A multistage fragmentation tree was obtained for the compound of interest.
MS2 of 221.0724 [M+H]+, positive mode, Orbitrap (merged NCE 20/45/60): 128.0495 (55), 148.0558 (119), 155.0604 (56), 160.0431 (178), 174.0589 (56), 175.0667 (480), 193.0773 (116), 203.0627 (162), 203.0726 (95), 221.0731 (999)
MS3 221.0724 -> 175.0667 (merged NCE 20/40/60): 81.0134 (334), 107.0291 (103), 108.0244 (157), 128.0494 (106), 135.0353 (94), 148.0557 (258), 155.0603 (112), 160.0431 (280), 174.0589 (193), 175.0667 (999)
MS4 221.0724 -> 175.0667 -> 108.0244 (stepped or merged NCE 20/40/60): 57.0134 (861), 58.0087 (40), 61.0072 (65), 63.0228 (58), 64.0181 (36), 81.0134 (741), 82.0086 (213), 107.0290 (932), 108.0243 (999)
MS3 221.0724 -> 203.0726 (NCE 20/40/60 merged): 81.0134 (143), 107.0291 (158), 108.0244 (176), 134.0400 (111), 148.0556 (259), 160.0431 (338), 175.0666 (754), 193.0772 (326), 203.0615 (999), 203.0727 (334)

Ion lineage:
C11H10FN2O2+ -(CH2O2)-> C10H8FN2+
- Which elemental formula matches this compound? C11H9FN2O2
- 2D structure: Cc1nc2cc(F)cc(C(=O)O)c2nc1C
